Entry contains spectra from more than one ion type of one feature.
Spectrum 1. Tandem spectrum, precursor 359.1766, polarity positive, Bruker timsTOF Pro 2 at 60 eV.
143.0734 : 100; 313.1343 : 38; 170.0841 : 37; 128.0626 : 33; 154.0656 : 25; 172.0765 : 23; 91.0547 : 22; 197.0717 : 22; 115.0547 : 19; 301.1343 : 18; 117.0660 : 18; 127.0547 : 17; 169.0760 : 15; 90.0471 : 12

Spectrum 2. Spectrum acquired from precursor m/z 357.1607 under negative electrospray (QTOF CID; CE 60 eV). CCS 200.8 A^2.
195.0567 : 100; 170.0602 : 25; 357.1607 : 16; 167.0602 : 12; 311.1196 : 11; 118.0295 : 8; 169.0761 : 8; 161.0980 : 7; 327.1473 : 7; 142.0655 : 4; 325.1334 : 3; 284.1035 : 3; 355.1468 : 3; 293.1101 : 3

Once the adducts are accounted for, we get 358.1693 from 359.1766 as [M+H]+, 358.1680 from 357.1607 as [M-H]-.
{"formula": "C23H22N2O2", "fragments": "from the [M-H]- precursor, 311.1196 C21H15N2O-, 195.0567 C12H7N2O-, 170.0602 C11H8NO-, 167.0602 C11H7N2-, 118.0295 C7H4NO-", "smiles": "O=C(Nc1cccc(-c2ccncc2)c1)c1cccc(C2CCCOC2)c1"}
